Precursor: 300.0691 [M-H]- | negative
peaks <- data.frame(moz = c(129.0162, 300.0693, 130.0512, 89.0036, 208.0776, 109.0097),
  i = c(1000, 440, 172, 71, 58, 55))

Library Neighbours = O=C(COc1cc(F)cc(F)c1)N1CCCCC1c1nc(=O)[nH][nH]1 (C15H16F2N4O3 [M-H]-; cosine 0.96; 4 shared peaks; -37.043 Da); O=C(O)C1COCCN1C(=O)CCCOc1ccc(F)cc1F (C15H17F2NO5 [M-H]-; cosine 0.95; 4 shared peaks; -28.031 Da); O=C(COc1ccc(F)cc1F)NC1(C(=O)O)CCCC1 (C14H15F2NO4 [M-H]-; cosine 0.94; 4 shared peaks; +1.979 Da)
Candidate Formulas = C13H13F2NO5 (+0.7 ppm), C10H14F3NO6 (-3.1 ppm), C9H20NO6PS (+4.9 ppm); 45 CHNOPSFCl formulas within 10 ppm
Formula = C13H13F2NO5
Groups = carboxylic acid; amide; benzene ring; morpholine; aryl fluoride
Smiles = O=C(O)C1CN(C(=O)COc2ccc(F)cc2F)CCO1
Instrument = Bruker timsTOF Pro 2
Collision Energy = 20/40/60 eV combined
Ccs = 161.6
